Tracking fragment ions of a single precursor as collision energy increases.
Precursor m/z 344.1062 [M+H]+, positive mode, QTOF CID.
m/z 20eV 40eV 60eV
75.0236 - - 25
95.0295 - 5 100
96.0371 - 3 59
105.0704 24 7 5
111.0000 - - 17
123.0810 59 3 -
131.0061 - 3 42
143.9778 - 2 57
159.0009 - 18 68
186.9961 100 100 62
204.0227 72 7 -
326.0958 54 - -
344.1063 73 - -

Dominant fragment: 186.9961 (C8H5ClFO2+) at low energy, 95.0295 (C6H4F+) at high energy.
Which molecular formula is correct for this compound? C16H19ClFNO4. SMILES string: c1c(OC)cc(C(=O)NC2CC(O)C23CCOCC3)c(F)c1Cl.
